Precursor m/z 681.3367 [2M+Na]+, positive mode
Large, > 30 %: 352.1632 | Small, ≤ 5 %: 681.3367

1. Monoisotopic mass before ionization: 329.1739
2. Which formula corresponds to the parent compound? C18H23N3O3
3. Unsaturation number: 9
4. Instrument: Bruker timsTOF Pro 2
5. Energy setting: 20 eV
6. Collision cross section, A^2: 260.1
